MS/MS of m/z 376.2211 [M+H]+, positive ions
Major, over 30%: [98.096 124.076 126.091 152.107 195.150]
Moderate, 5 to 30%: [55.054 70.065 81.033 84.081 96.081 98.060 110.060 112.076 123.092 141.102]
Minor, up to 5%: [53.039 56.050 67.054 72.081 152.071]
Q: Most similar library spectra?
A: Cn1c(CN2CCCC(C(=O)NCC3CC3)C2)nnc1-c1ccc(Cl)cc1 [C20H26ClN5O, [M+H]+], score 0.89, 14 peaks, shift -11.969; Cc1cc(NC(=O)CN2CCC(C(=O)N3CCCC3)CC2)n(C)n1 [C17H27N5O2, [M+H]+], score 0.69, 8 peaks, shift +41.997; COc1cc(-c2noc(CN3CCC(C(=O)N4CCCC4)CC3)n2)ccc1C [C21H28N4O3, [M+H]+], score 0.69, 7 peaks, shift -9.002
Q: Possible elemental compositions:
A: C11H28F3N9S (-0.6 ppm), C18H28F3N3O2 (+1.2 ppm), C18H31F2N3OS (-4.7 ppm); 19 CHNOPSFCl formulas within 5 ppm
Q: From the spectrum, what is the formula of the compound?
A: C18H28F3N3O2
Q: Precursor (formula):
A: C18H29F3N3O2+
Q: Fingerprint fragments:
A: 84.081 = tetrahydropyridinium (piperidine type)
Q: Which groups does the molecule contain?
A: amide, tertiary amine, piperidine, trifluoromethyl
Q: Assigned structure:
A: O=C(NCC1CC1)C1CCCN(CC(=O)N2CCCC(C(F)(F)F)C2)C1
Q: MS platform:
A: Orbitrap ID-X
Q: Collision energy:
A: NCE 60
